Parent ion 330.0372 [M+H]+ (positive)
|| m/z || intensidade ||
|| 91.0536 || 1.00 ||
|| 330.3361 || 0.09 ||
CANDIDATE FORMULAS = C14H11Cl2F2N3 (+0.3 ppm), C7H12F5N3O2S2 (+2.5 ppm), C7H15F3NO6PS (-3.2 ppm), C7H12F4NO7P (+3.6 ppm), C10H13ClFNO8 (-4.4 ppm); 52 CHNOPSFCl formulas within 5 ppm
FORMULA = C14H11Cl2F2N3
FRAGMENTS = 91.0536 C7H7+
RDBE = 9
SMILES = FC1(F)CN(Cc2ccccc2)Cc2c(Cl)nc(Cl)nc21
INSTRUMENT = Orbitrap ID-X
COLLISION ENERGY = NCE 30%
